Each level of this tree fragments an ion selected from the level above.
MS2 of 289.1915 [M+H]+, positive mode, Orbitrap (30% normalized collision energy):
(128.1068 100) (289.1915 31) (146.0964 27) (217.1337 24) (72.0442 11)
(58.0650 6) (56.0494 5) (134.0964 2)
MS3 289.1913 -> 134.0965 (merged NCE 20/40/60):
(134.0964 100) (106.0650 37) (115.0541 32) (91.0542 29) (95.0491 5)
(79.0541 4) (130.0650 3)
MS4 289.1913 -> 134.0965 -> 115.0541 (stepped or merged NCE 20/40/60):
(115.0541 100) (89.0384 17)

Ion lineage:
C17H25N2O2+ -(C8H13NO2)-> C9H12N+ -(H5N)-> C9H7+
1. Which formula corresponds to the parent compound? C17H24N2O2
2. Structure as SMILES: CC1(C)COCCN1CC(=O)Nc1ccc2c(c1)CCC2
